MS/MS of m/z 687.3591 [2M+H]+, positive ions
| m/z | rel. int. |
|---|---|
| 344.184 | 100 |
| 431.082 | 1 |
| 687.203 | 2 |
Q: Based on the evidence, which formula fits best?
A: C16H21N7O2
Q: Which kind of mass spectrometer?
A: Bruker timsTOF Pro 2
Q: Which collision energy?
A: 20 eV
Q: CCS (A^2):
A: 238.7
